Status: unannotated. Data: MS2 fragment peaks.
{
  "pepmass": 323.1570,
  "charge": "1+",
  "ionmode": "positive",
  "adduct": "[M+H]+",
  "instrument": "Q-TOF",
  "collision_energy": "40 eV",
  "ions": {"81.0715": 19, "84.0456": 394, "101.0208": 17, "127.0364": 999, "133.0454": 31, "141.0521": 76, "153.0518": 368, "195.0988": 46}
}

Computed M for [M+H]+: 323.1570 - 1.0073 = 322.1497
Of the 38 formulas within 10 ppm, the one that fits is C17H20F2N2O2 (+1.4 ppm, RDBE 8).
What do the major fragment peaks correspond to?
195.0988 C12H13F2+, loss of C5H8N2O2
153.0518 C9H7F2+, loss of C8H14N2O2
141.0521 C8H7F2+, loss of C9H14N2O2
127.0364 C7H5F2+, loss of C10H16N2O2
84.0456 C4H6NO+, loss of C13H15F2NO
What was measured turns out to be C1CCC(CNC(=O)C2CCC(=O)N2)(c2c(F)cccc2F)C1, i.e. C17H20F2N2O2.
